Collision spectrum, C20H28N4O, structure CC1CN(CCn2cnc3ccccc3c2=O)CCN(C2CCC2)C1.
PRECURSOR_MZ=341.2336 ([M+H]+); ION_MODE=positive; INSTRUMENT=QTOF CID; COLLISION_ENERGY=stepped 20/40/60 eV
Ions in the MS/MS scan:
# STRONG (>30%)
173.0721 [C10H9N2O+] 341.2343 [C20H29N4O+]
# MEDIUM (5-30%)
129.0457 [C8H5N2+] 153.1396 [C9H17N2+] 195.1866 [C12H23N2+]
# WEAK (<5%)
102.0346 110.0971 [C7H12N+] 175.0878 [C10H11N2O+]
CCS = 176.0
